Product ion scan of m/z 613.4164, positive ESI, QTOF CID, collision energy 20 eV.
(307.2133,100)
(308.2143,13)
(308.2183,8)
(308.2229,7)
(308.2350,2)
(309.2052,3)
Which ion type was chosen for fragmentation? [2M+H]+. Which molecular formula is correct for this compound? C16H26N4O2. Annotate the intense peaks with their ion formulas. 307.2133 C16H27N4O2+.
